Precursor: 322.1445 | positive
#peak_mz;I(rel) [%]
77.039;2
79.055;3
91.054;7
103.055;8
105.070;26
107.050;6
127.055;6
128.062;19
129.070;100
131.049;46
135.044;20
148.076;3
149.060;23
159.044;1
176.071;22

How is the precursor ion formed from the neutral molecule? [M+H]+. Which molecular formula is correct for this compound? C20H19NO3. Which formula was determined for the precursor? C20H20NO3+. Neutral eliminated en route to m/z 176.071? C10H10O. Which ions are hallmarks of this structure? 91.054 = benzyl/tropylium. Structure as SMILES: O=C(O)c1ccc(CCC(=O)N2C3CCC2c2ccccc23)cc1. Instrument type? Bruker timsTOF Pro 2. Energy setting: 40 eV. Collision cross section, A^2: 177.6.
